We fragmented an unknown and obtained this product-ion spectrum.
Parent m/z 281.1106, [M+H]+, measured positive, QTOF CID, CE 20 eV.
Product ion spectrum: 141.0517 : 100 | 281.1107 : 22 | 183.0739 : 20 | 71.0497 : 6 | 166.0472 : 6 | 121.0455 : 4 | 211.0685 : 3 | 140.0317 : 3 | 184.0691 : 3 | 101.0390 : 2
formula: C14H14F2N2O2
groups: benzene ring; aryl fluoride
smiles: CC(c1noc(C2CCCO2)n1)c1c(F)cccc1F
